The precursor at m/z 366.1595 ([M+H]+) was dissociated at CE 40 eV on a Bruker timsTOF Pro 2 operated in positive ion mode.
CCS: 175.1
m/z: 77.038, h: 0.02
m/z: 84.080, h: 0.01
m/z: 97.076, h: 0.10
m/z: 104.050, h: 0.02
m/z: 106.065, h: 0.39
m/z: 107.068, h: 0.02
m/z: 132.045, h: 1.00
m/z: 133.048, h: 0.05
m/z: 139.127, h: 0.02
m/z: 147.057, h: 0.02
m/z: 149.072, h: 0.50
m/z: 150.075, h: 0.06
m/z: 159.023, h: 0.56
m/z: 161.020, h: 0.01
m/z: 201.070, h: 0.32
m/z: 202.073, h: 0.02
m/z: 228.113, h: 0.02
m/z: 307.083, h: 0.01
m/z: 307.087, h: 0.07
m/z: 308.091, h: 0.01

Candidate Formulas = C16H23N5O3S (+0.2 ppm), C11H26F2N3O6P (-1.4 ppm), C11H23F4N5O2S (+3.7 ppm), C18H24ClN3O3 (+4.4 ppm); 71 CHNOPSFCl formulas within 10 ppm
Formula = C16H23N5O3S
Precursor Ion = C16H24N5O3S+
Smiles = O=S(=O)(NCc1cccc(NC(N)=O)c1)c1c(C)nn(C(C)C)c1C
